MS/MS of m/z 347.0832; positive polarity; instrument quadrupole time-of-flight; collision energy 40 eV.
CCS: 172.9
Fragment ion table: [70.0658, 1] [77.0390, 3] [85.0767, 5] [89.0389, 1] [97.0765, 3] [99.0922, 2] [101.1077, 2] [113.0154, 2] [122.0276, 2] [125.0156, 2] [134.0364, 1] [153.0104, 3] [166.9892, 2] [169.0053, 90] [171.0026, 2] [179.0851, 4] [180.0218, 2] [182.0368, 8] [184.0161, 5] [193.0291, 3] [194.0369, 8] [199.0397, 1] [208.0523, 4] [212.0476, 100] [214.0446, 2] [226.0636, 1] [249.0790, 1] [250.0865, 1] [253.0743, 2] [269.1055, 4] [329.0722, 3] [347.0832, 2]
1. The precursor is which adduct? [M+H]+
2. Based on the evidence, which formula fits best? C14H19ClN2O4S
3. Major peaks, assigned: 212.0476 C10H11ClNO2+; 194.0369 C10H9ClNO+; 184.0161 C8H7ClNO2+; 182.0368 C9H9ClNO+; 169.0053 C8H6ClO2+
4. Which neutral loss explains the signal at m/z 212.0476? C4H9NO2S
5. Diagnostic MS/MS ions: 77.0390 = phenyl
6. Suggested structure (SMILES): CC1CN(Cc2c(Cl)cccc2C(=O)O)CCN1S(C)(=O)=O
7. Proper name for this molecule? 3-chloro-2-{[(3S)-4-methanesulfonyl-3-methylpiperazin-1-yl]methyl}benzoic acid
